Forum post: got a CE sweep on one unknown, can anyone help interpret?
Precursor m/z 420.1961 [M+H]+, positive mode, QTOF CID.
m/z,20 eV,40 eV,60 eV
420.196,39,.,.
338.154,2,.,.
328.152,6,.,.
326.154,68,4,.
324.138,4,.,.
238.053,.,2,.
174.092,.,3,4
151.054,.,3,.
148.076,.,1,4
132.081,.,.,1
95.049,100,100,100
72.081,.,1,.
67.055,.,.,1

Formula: C21H29N3O4S
Smiles: CC(=O)N1c2ccc(S(=O)(=O)N(CCN(C)C)Cc3ccc(C)o3)cc2CC1C
